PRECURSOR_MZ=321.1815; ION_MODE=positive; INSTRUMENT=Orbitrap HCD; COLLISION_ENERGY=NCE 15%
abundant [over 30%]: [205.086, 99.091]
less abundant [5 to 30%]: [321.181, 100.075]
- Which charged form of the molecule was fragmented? [M+H]+
- Assigned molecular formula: C17H24N2O4
- Structure, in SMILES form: C=CCc1cc(C(=O)NCCCC(=O)NC)cc(OC)c1OC
